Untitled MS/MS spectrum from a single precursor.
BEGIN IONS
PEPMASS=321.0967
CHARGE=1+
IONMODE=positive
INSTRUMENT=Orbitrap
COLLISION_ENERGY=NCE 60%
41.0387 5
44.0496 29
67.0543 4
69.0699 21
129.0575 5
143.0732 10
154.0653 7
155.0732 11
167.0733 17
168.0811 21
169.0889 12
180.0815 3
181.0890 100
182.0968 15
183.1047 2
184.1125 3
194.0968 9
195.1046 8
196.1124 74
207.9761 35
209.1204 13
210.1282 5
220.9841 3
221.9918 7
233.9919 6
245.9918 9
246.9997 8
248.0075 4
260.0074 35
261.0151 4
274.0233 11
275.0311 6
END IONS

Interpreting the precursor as [M+H]+ gives M = 321.0967 - 1.0073, i.e. 320.0894 Da.
Elemental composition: C16H21BrN2, +1.9 ppm, RDBE 7.
Working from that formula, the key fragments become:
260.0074 C13H11BrN+, loss of C3H11N
207.9761 C9H7BrN+, loss of C7H15N
196.1124 C14H14N+, loss of C2H8BrN
181.0890 C13H11N+, loss of C3H11BrN
44.0496 C2H6N+, loss of C14H16BrN
Annotated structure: desformylflustrabromine (C16H21BrN2), C=CC(C)(C)c1[nH]c2cc(Br)ccc2c1CCNC
